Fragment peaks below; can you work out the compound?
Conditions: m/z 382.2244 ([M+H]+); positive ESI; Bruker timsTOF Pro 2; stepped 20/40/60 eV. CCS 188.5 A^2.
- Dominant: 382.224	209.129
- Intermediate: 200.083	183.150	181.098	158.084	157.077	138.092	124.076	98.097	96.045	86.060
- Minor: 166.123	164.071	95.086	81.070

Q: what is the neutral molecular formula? C21H27N5O2. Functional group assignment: lactam, urea, benzene ring, imidazole. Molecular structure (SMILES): O=C(NCc1cccc(-n2ccnc2)c1)N1CCCC(N2CCCC2=O)CC1.
